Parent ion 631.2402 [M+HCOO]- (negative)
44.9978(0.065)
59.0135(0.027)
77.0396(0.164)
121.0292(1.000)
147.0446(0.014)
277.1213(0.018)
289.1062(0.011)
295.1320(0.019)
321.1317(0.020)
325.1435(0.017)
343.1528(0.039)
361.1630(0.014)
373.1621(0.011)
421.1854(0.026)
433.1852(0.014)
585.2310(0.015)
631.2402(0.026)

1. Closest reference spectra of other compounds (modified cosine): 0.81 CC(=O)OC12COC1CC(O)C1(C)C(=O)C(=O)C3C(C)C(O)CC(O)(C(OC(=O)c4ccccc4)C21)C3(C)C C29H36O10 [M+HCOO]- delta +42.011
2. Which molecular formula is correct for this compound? C31H38O11
3. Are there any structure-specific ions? 59.0135 = acetate or sugar cross-ring ion
4. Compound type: Lipids and lipid-like molecules > Prenol lipids > Diterpenoids
5. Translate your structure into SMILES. CC(=O)OC1C(=O)C2(C)C(O)CC3OCC3(OC(C)=O)C2C(OC(=O)c2ccccc2)C2(O)CC(O)C(C)=C1C2(C)C
6. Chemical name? Baccatin III
7. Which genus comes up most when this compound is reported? Taxus
8. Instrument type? Orbitrap ID-X, MSn scans merged into one pseudo-MS2
9. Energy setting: NCE 15/20/40/60 merged
